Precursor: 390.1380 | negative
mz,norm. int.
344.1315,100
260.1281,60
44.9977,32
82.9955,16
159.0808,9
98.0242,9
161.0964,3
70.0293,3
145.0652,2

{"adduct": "[M+HCOO]-", "formula": "C19H23NO3S", "precursor_ion": "C20H24NO5S-", "neutral_losses": "CH2O2 (formic acid from the adduct) to 344.1315", "smiles": "CC(O)(CNC(=O)C1(c2ccccc2)CCOCC1)c1cccs1", "instrument": "Orbitrap ID-X", "collision_energy": "NCE 15/20/60 merged"}
